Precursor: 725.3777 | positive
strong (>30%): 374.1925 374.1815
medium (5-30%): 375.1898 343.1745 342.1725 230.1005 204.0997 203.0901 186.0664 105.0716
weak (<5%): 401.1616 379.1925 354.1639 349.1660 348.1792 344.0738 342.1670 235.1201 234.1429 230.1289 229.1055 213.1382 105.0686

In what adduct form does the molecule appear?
[2M+Na]+
What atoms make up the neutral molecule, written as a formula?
C21H25N3O2
RDBE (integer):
11
Output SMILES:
Cc1ccccc1CN(Cc1ccccn1)C(=O)C1CCCCC(=O)N1
Which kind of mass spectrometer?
Bruker timsTOF Pro 2
Which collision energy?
60 eV
Collision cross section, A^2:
262.1
